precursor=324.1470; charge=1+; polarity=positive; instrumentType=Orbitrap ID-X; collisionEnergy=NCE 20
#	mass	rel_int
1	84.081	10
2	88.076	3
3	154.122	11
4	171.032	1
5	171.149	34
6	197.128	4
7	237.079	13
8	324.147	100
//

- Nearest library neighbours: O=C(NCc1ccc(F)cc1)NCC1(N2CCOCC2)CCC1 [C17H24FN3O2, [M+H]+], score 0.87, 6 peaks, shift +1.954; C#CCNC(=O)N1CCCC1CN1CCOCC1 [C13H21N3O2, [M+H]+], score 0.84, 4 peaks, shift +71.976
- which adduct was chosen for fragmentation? [M+H]+
- Exact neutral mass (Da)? 323.1401
- Anyone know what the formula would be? C16H22ClN3O2
- Formula, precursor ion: C16H23ClN3O2+
- Losses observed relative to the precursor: C4H9NO (morpholine) to 237.079
- Notes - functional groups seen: tertiary amine, urea, benzene ring, morpholine, aryl chloride
- What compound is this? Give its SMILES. N1(C2(CNC(=O)Nc3ccccc3Cl)CCC2)CCOCC1
